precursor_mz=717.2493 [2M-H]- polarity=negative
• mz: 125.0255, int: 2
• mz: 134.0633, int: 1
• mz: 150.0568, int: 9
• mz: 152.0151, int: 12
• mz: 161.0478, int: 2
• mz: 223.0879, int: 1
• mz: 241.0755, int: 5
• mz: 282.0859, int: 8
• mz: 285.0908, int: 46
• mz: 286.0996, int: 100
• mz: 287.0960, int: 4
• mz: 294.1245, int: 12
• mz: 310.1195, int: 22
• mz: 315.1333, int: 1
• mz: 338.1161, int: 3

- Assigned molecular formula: C18H18FN3O4
- PRECURSOR_FORMULA: C36H35F2N6O8-
- Predicted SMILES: C1(C(=O)Nc2ccc(OC(C)C(=O)O)c(F)c2)CCc2ncncc2C1
- Instrument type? Bruker timsTOF Pro 2
- Which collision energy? 60 eV
- Collision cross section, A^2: 262.9
